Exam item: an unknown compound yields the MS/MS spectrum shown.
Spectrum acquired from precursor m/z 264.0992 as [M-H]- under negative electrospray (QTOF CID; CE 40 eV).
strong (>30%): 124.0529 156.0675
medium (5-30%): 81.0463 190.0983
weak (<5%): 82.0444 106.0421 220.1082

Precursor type [M-H]-; M(neutral) = 264.0992 + 1.0073 = 265.1065 Da.
Filtering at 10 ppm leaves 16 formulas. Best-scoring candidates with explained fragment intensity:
C12H15N3O4 +0.8 ppm, 100%
C9H16FN3O5 -3.5 ppm, 100%
C7H16ClN7O2 +4.1 ppm, 100%
C10H20NO5P -5.4 ppm, 100%
Rather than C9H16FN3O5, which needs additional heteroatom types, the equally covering C12H15N3O4 is selected (+0.8 ppm, RDBE 7).
Here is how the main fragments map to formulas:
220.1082 C11H14N3O2-, loss of carbon dioxide (CO2)
190.0983 C10H12N3O-, loss of C2H2O3
156.0675 C7H10NO3-, loss of C5H4N2O
124.0529 C5H6N3O-, loss of C7H8O3
106.0421 C5H4N3-, loss of C7H10O4
81.0463 C4H5N2-, loss of C8H9NO4
Answer: C12H15N3O4, Cc1[nH]cnc1C(=O)N1CC2COCC2(C(=O)O)C1
